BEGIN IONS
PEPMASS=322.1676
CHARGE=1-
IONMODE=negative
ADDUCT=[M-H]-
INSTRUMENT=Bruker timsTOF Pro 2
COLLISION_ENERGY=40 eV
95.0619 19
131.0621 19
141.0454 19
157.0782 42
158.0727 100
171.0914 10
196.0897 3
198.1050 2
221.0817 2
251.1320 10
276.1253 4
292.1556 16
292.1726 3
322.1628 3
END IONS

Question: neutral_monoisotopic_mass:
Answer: 323.1746
Question: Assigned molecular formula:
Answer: C18H21N5O
Question: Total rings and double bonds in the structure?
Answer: 11
Question: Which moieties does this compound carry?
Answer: benzene ring; pyrazole; pyrimidine
Question: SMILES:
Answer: Cn1ncc(C2OCCC2Nc2ncnc3c(C)cccc23)c1C
